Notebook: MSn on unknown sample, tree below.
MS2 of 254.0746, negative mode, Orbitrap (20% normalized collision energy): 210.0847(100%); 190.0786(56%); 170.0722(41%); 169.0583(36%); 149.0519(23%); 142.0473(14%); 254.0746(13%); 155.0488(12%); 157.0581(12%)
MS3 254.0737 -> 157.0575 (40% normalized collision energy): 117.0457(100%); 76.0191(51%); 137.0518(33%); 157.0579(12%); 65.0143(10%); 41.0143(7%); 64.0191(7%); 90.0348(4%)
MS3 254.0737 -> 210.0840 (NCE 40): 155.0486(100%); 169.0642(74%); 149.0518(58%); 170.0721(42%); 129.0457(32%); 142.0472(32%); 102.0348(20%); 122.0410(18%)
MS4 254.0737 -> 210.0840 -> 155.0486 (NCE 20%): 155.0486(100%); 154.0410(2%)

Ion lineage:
C11H10F2N3O2- -(CO2)-> C10H10F2N3- -(CH5F2)-> C9H5N3-
ADDUCT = [M-H]-
FORMULA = C11H11F2N3O2
SMILES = Cc1cc(C(F)F)c2c(C)nn(CC(=O)O)c2n1
